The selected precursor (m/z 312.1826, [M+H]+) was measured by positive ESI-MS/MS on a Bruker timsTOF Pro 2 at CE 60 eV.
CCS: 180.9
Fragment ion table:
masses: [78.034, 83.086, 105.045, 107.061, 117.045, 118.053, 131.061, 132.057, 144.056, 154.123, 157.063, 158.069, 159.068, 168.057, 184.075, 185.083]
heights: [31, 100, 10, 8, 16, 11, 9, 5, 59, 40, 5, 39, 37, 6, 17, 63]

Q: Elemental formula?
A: C17H21N5O
Q: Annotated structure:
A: N(CCNC(=O)C1CCCCC1)c1nc2ccccn2c1C#N
